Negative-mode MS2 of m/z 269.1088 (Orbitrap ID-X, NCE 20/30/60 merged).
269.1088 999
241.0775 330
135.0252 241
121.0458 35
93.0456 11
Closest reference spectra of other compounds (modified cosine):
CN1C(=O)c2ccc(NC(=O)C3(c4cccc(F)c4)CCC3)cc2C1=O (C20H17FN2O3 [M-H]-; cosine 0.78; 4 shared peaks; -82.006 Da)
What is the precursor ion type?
[M-H]-
Formula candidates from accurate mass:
C8H19FN4O3S (-0.4 ppm), C6H13F3N8O (-1.4 ppm), C16H15FN2O (-2.8 ppm); 12 CHNOPSFCl formulas within 5 ppm
Formula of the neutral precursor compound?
C16H15FN2O
Major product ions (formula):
241.0775 C14H10FN2O-, 135.0252 C8H4FO-, 121.0458 C8H6F-
What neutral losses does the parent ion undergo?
C2H4 (ethylene) to 241.0775
What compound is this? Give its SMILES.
O=C(Nc1ccncc1)C1(c2ccc(F)cc2)CCC1
Compound:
1-(4-fluorophenyl)-N-(pyridin-4-yl)cyclobutane-1-carboxamide
